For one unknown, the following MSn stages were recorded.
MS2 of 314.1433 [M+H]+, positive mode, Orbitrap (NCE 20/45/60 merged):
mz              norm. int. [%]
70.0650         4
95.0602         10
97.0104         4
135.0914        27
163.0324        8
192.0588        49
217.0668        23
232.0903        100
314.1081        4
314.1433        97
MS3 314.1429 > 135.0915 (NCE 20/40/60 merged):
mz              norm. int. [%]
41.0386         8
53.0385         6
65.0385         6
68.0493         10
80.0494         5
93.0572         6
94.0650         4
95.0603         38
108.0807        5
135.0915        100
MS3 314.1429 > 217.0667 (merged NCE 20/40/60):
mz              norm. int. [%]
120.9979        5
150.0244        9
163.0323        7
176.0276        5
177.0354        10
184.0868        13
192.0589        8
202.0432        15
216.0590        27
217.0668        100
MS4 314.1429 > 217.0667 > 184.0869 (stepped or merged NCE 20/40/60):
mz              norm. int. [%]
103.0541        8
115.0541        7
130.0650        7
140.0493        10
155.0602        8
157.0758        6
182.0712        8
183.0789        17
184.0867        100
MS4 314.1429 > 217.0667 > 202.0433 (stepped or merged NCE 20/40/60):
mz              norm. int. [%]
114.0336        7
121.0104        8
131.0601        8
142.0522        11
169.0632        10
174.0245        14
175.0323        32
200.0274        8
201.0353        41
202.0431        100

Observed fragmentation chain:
C16H20N5S+ -(C8H9N3S)-> C8H11N2+
C16H20N5S+ -(C5H9N2)-> C11H11N3S+ -(HS)-> C11H10N3+
C16H20N5S+ -(C5H9N2)-> C11H11N3S+ -(CH3)-> C10H8N3S+
- Suggest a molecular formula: C16H19N5S
- Proposed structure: C1C(Cn2cc(C)cn2)CN1c1ncnc2sc(CC)cc12
- Identified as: 1-[(1-{6-ethylthieno[2,3-d]pyrimidin-4-yl}azetidin-3-yl)methyl]-4-methyl-1H-pyrazole
